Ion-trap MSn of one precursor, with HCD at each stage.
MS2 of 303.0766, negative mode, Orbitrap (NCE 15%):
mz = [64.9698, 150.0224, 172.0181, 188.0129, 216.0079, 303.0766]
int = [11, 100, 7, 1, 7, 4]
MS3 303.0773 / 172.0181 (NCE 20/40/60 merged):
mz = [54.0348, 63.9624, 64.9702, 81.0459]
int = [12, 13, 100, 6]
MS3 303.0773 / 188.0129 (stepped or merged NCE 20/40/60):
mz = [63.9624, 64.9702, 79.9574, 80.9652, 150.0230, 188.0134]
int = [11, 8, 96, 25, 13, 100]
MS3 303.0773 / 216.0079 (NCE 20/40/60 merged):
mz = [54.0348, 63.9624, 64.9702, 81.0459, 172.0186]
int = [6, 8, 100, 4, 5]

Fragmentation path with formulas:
C10H15N4O5S-, minus C5H9NO3 gives C5H6N3O2S-
C10H15N4O5S-, minus C5H9NO2 gives C5H6N3O3S-
C10H15N4O5S-, minus C4H9NO gives C6H6N3O4S-
Question: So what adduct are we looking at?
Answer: [M-H]-
Question: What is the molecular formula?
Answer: C10H16N4O5S
Question: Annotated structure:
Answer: Cn1nccc1C(NS(=O)(=O)N1CCOCC1)C(=O)O
